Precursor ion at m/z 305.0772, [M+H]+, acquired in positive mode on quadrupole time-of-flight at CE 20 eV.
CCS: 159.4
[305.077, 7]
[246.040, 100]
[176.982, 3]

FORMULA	C12H14F2N2O3S
SMILES	CNC(=O)C1CCCN1S(=O)(=O)c1cccc(F)c1F
